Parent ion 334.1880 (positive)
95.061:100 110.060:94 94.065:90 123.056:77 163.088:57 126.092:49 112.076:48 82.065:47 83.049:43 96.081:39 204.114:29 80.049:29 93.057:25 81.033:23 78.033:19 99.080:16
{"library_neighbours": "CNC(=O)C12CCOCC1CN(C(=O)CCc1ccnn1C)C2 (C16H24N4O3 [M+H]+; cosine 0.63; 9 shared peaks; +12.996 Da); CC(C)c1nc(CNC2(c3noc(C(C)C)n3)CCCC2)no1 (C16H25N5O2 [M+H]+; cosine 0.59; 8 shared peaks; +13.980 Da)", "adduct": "[M+H]+", "neutral_mass": "333.1801", "formula": "C16H23N5O3", "fragments": "163.088 C9H11N2O+; 123.056 C6H7N2O+; 110.060 C6H8NO+; 95.061 C5H7N2+; 94.065 C6H8N+", "smiles": "CCc1noc(CN2CCC(OC)(c3nc(C4CC4)no3)CC2)n1", "instrument": "Bruker timsTOF Pro 2", "collision_energy": "60 eV", "ccs": "186.2"}
